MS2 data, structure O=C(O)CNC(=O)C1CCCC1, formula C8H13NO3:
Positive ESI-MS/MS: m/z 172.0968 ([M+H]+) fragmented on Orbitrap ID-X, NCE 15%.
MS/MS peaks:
+++ [over 30%]: 97.0645 [C6H9O+] / 69.0695 [C5H9+]. ++ [5 to 30%]: 172.0969 [C8H14NO3+] / 76.0390 [C2H6NO2+].
